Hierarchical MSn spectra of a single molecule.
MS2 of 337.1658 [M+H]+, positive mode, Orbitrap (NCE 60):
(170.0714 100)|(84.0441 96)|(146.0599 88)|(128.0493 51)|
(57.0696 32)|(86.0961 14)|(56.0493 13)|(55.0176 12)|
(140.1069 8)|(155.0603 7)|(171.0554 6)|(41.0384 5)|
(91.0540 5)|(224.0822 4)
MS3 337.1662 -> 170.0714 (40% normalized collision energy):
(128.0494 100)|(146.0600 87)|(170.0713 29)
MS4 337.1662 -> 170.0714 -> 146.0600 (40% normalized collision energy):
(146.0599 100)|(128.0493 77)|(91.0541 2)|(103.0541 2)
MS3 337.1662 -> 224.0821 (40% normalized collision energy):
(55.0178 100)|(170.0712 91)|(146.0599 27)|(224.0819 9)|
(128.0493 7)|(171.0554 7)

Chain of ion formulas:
C19H21N4O2+ -(C9H13NO2)-> C10H8N3+
C19H21N4O2+ -(C6H11NO)-> C13H10N3O+
Formula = C19H20N4O2
Smiles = CC(C)CN1CC(c2nc(-c3nccc4ccccc34)no2)CC1=O
